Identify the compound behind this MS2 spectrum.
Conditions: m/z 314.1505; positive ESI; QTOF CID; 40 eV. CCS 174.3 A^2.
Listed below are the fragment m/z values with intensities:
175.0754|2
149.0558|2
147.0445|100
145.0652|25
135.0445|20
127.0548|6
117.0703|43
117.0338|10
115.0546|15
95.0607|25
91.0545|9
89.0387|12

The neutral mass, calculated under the [M+H-H2O]+ assumption, is 314.1505 + 17.0033 = 331.1538 Da.
Q: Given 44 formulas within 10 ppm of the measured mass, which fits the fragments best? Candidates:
C14H22FN3O5 -1.7 ppm, 98%
C17H21N3O4 +1.8 ppm, 99%
C11H22N7O3P +4.9 ppm, 99%
C10H18FN9O3 +6.4 ppm, 99%
Result: C17H21N3O4 (+1.8 ppm, RDBE 9). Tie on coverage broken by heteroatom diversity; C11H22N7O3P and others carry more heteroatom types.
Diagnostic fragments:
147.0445 C9H7O2+, loss of C8H13N3O
145.0652 C10H9O+, loss of C7H11N3O2
135.0445 C8H7O2+, loss of C9H13N3O
117.0703 C9H9+, loss of C8H11N3O3
115.0546 C9H7+, loss of C8H13N3O3
95.0607 C5H7N2+, loss of C12H13NO3
89.0387 C7H5+, loss of C10H15N3O3
Structural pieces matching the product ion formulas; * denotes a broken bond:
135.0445 *Oc1cc(C(*)=O)ccc1C
89.0387 *c1ccc(C)c(*)c1
Result: 4-(3-ethoxy-4-methylbenzoyl)-2-(5-methyl-1,3,4-oxadiazol-2-yl)morpholine | C17H21N3O4 | CCOc1cc(C(=O)N2CCOC(c3nnc(C)o3)C2)ccc1C
